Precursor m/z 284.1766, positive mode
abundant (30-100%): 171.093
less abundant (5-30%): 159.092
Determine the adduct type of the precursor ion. [M+H]+. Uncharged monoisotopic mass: 283.1685. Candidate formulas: C15H26NO2P (-2.8 ppm), C17H21N3O (+3.0 ppm), C16H26ClNO (-3.4 ppm), C12H21F4N3 (+7.6 ppm), C10H18FN9 (+8.5 ppm); 14 CHNOPSFCl formulas within 10 ppm. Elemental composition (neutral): C17H21N3O. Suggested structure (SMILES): Cc1cc(-n2cccn2)ccc1CNC(=O)C(C)C1CC1. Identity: 2-cyclopropyl-N-{[2-methyl-4-(1H-pyrazol-1-yl)phenyl]methyl}propanamide. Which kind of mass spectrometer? Bruker timsTOF Pro 2. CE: 20 eV. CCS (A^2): 177.5.
